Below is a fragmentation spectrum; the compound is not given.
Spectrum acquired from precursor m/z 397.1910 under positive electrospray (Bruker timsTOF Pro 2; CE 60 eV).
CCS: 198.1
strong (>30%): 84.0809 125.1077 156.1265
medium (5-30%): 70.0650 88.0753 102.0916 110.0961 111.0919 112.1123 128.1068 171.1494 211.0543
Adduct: [M+H]+
Formula: C18H28N4O4S
Smiles: CC1CN(CC(=O)N2CCc3cc(S(N)(=O)=O)ccc32)CC(C)N1CCO
